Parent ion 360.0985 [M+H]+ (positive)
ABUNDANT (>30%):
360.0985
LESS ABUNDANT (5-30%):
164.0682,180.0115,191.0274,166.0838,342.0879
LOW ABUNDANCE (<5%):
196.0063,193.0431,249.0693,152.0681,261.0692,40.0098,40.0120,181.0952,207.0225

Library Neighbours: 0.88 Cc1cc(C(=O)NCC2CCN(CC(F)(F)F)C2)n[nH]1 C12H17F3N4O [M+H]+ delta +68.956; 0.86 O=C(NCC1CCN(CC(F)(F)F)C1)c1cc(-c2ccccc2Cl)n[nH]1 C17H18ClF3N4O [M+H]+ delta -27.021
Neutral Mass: 359.0915
Formula: C15H16F3N3O2S
Groups: amide, tertiary amine, pyrrolidine, furan, thiazole, trifluoromethyl
Smiles: O=C(NCC1CCN(CC(F)(F)F)C1)c1csc(-c2ccoc2)n1
Instrument: Orbitrap ID-X
Collision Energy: NCE 20%
